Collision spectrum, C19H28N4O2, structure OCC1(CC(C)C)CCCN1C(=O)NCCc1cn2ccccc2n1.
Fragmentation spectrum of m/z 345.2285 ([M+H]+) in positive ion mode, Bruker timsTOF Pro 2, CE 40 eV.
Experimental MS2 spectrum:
peak_mz: 81.0705 123.1175 132.0687 133.0759 140.1437 145.0763 158.1542 162.1032 188.0821
Abundance: 0.03 0.02 0.05 0.03 0.02 0.25 0.07 0.02 1.00
ion: [C6H9+] [C9H15+] [C8H8N2+] [C8H9N2+] [C9H18N+] [C9H9N2+] [C9H20NO+] [C9H12N3+] [C10H10N3O+]
Collision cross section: 185.3
